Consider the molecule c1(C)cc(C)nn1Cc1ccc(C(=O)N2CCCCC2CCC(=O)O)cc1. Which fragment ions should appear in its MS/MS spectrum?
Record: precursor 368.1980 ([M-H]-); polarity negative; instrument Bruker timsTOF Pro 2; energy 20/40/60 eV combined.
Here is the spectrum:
mz: [95.062,185.109,324.199,368.198]
intensity: [14,33,5,100]
ann: ["C5H7N2-","C12H13N2-",null,"C21H26N3O3-"]
